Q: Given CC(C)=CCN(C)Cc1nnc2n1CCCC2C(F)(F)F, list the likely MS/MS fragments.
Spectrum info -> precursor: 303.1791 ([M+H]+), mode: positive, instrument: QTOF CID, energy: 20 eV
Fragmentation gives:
30-100%: 112.1125 [C7H14N+]	192.0747 [C7H9F3N3+]	235.1169 [C9H14F3N4+]. 5-30%: 303.1795 [C14H22F3N4+]. 0-5%: 69.0705 [C5H9+].
Collision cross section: 166.9
